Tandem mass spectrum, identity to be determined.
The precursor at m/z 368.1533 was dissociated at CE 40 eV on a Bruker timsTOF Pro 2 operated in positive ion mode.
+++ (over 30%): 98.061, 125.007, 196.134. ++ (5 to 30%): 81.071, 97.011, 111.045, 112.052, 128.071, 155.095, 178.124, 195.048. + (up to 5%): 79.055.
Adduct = [M+H]+
Neutral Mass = 367.1453
Precursor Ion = C18H26NO5S+
Fragments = 196.134 C11H18NO2+; 195.048 C10H11O2S+; 125.007 C6H5OS+; 112.052 C6H8O2+; 111.045 C6H7O2+; 98.061 C5H8NO+; 97.011 C5H5S+; 81.071 C6H9+
Formula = C18H25NO5S
Rdbe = 7
Groups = amide; alcohol; benzene ring
Smiles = CC1(C)C(O)CC1NC(=O)C1(S(=O)(=O)c2ccccc2)CCOCC1
Name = 4-(benzenesulfonyl)-N-(3-hydroxy-2,2-dimethylcyclobutyl)oxane-4-carboxamide
